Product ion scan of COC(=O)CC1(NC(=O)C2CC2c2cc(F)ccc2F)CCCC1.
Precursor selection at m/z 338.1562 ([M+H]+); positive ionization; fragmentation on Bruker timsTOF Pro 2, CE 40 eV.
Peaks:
above 30% of base peak: 181.047 / 153.052 / 198.074 / 109.066 / 81.071 / 127.036
5-30%: 133.046 / 84.082
CCS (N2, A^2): 178.6
